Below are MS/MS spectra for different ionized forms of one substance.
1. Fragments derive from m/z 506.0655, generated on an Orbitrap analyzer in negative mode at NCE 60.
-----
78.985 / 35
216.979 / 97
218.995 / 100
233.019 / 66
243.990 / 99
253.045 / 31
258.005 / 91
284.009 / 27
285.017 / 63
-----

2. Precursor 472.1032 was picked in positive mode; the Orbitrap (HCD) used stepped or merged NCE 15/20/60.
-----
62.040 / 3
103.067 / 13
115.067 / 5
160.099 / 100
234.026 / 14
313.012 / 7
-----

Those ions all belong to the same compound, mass 471.0961 from 506.0655 as [M+Cl]-; 471.0959 from 472.1032 as [M+H]+.
Anyone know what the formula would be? C17H19F2N7O3S2. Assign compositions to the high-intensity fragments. from the [M+H]+ precursor, 313.012 C12H10FN2O3S2+, 160.099 C5H11FN5+. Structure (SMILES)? Cc1nc(NC(=O)NCCc2nnn(CCF)n2)sc1-c1ccc(S(C)(=O)=O)c(F)c1. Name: NVP-QAV-572.
